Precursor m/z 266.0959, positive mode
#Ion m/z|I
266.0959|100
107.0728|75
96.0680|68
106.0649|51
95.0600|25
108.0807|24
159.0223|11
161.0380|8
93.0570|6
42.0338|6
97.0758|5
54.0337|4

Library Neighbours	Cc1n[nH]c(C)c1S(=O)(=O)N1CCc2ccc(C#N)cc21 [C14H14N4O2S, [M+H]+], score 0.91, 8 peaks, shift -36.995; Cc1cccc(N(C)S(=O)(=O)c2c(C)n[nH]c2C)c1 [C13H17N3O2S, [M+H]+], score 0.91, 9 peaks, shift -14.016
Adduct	[M+H]+
Neutral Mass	265.0885
Formula	C12H15N3O2S
Rdbe	7
Smiles	Cc1n[nH]c(C)c1S(=O)(=O)N(C)c1ccccc1
Instrument	Orbitrap ID-X
Collision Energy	stepped or merged NCE 20/30/60
